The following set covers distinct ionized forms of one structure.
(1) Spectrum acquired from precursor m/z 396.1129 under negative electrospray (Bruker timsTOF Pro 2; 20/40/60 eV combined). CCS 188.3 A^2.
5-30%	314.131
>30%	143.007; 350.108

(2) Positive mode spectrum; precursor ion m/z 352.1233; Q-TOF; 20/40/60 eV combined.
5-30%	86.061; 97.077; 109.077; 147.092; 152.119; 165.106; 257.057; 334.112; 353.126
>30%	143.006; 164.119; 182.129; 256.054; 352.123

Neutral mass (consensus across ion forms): 351.1147 from 396.1129 as [M+HCOO]-, 351.1160 from 352.1233 as [M+H]+
- What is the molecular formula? C17H19ClFN3O2
- What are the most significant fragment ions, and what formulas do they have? from the [M+HCOO]- precursor, 350.108 C17H18ClFN3O2-, 314.131 C17H17FN3O2-, 143.007 C7H5ClF-
- What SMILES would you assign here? O1CCC(NC(=O)Cc2ccc(F)cc2Cl)C1c1cn(C)nc1C
- What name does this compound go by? 2-(2-chloro-4-fluorophenyl)-N-[(2R,3S)-2-(1,3-dimethyl-1H-pyrazol-4-yl)oxolan-3-yl]acetamide
